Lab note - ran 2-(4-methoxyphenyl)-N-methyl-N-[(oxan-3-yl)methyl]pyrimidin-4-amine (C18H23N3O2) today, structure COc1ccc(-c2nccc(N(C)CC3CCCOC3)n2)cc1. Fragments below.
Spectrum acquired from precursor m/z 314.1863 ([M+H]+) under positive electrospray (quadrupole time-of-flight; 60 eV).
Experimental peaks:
MID-SIZE PEAKS (5-30%): 187.110
BIG PEAKS (>30%): 83.061,134.061,143.061 [C9H7N2+],144.068 [C9H8N2+],171.056 [C10H7N2O+],172.087 [C10H10N3+],173.095,185.071 [C11H9N2O+],201.091,214.098 [C12H12N3O+],216.113 [C12H14N3O+]
CCS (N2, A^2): 178.3
